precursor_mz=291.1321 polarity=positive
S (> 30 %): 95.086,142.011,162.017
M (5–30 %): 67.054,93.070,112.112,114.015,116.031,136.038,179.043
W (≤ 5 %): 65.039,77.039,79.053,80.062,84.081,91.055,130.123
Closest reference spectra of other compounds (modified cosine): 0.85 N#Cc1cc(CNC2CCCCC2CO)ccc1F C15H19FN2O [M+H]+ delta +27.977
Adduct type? [M+H]+
Monoisotopic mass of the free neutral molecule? 290.1242
Which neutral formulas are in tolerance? C15H21ClF2O (-0.3 ppm), C13H17F3N2O2 (+2.1 ppm), C11H22N4OS2 (+4.6 ppm), C13H20F2N2OS (-5.6 ppm); 27 CHNOPSFCl formulas within 10 ppm
Molecular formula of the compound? C13H17F3N2O2
Resolved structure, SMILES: O=C(NCC1(CCO)CCC1)c1ccc(C(F)(F)F)[nH]1
Which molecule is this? N-{[1-(2-hydroxyethyl)cyclobutyl]methyl}-5-(trifluoromethyl)-1H-pyrrole-2-carboxamide
Instrument: Bruker timsTOF Pro 2
Collision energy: 40 eV
Collision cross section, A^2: 165.4
